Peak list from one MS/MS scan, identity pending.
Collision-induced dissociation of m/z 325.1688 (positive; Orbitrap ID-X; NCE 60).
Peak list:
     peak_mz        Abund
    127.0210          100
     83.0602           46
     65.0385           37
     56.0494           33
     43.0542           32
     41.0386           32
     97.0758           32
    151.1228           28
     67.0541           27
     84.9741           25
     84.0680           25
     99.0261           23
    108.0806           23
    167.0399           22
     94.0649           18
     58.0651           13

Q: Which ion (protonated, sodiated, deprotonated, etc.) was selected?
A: [M+H]+
Q: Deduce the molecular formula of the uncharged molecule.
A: C15H24N4O2S
Q: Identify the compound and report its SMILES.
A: CCCc1nnsc1C(=O)N1CCN(CC(O)C2CC2)CC1
